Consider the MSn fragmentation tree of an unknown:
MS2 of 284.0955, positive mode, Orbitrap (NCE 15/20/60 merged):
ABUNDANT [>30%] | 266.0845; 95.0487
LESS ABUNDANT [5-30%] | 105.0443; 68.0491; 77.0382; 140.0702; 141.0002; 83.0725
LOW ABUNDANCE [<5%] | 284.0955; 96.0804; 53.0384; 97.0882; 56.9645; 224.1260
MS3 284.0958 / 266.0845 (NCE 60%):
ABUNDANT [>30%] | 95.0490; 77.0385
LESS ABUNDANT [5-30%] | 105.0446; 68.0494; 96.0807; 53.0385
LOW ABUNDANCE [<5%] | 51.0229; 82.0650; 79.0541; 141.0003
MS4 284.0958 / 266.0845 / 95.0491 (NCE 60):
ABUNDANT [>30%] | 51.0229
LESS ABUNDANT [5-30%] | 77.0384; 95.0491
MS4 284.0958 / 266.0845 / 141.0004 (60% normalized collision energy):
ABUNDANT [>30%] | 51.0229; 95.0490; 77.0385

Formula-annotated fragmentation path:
C13H18NO4S+, minus H2O gives C13H16NO3S+, minus C7H9NO2S gives C6H7O+
C13H18NO4S+, minus H2O gives C13H16NO3S+, minus C7H11NO gives C6H5O2S+
Identify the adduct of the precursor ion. [M+H]+. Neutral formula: C13H17NO4S. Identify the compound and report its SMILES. O=C(O)CC1CCCN(S(=O)(=O)c2ccccc2)C1. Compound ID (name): [1-(Phenylsulfonyl)piperidin-3-yl]acetic acid.
